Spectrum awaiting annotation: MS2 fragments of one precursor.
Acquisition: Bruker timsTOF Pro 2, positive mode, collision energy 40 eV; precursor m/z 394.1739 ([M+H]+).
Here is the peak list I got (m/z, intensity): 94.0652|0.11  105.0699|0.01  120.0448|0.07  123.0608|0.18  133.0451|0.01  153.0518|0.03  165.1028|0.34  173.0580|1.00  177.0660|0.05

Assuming [M+H]+, what neutral mass results? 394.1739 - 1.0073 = 393.1666 Da.
At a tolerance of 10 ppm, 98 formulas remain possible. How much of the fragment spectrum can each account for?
C20H22F3N3O2 +0.5 ppm, 100%
C18H19N9O2 +1.2 ppm, 100%
C13H22F3N9S -1.2 ppm, 100%
C15H20FN9O3 -1.8 ppm, 100%
C17H23F4N3O3 -2.4 ppm, 100%
The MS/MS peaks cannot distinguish C20H22F3N3O2 from C18H19N9O2. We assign C20H22F3N3O2 (+0.5 ppm error, RDBE 10).
Observed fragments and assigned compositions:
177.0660 C9H9N2O2+, loss of C11H14F3N
173.0580 C9H8F3+, loss of C11H15N3O2
120.0448 C7H6NO+, loss of C13H17F3N2O
94.0652 C6H8N+, loss of C14H15F3N2O2
Assign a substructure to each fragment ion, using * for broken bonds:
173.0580 *C(c1ccc(C)cc1)C(F)(F)F
94.0652 *Nc1cccc(*)c1
Verdict: CCNC(=O)c1cccc(NC(=O)CNC(c2ccc(C)cc2)C(F)(F)F)c1 (formula C20H22F3N3O2).
